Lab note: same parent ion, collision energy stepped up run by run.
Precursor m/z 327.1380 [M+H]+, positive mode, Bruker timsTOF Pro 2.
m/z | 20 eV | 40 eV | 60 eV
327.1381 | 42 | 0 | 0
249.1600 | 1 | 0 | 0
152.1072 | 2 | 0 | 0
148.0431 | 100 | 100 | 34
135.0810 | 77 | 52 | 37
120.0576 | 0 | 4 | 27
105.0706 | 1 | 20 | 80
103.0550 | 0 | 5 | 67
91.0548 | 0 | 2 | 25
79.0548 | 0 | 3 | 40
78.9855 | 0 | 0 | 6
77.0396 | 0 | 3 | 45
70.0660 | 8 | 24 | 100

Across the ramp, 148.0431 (C5H10NO2S+) is the base peak at the low end and 70.0660 (C4H8N+) at the high end.
Fragments: 148.0431 C5H10NO2S+; 135.0810 C9H11O+; 120.0576 C8H8O+; 105.0706 C8H9+; 103.0550 C8H7+; 91.0548 C7H7+; 79.0548 C6H7+; 77.0396 C6H5+
Formula: C15H22N2O4S
Smiles: COc1ccc(CCNC(=O)C2CCCN2S(C)(=O)=O)cc1
